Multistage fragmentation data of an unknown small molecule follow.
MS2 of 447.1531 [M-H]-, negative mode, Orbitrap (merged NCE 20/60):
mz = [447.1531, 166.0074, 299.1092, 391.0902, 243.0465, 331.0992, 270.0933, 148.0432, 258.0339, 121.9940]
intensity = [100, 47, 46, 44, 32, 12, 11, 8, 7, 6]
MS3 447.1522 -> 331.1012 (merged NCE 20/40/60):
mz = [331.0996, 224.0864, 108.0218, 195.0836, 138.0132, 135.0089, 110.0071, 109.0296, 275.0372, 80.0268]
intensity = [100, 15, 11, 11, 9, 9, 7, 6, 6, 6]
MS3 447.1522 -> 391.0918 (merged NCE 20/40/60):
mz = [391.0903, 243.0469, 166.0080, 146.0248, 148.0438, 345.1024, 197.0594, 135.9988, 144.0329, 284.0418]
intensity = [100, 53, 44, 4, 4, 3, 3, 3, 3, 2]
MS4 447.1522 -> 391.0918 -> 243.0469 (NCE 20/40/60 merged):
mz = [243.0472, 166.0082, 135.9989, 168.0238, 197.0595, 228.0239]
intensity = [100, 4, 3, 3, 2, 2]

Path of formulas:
C21H27N4O3S2- -(C4H8)-> C17H19N4O3S2- -(C5H10NO2S)-> C12H9N3OS-
Formula	C21H28N4O3S2
Smiles	CC(C)(C)n1nc2c(c1NC(=O)c1ccc(S(=O)(=O)N3CCCCC3)cc1)CSC2
